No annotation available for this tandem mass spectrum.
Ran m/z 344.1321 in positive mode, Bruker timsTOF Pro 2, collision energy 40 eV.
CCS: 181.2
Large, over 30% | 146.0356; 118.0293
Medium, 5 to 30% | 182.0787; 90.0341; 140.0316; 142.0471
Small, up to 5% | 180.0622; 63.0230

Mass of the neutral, [M+H]+ basis: 344.1321 - 1.0073 = 343.1248 Da
Searched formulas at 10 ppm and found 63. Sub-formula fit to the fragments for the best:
C12H21N7OS2 -0.2 ppm, 97%
C17H15F2N5O +1.0 ppm, 99%
C14H16F3N5O2 -2.3 ppm, 99%
C15H20F2N3O2P -3.8 ppm, 99%
C16H20ClF2N3O -4.3 ppm, 99%
Coverage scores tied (C17H15F2N5O, C14H16F3N5O2); formula set to C17H15F2N5O (+1.0 ppm, RDBE 12).
Annotated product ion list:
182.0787 C10H10F2N+, loss of C7H6N4O
146.0356 C7H4N3O+, loss of C10H12F2N2
142.0471 C7H6F2N+, loss of C10H10N4O
140.0316 C7H4F2N+, loss of C10H12N4O
90.0341 C6H4N+, loss of C11H12F2N4O
Fragments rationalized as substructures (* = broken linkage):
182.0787 *C1CCN(c2ccc(F)cc2F)C1
146.0356 *C(=O)c1ccc2[nH]nnc2c1
Correct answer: O=C(NC1CCN(c2ccc(F)cc2F)C1)c1ccc2[nH]nnc2c1 with formula C17H15F2N5O
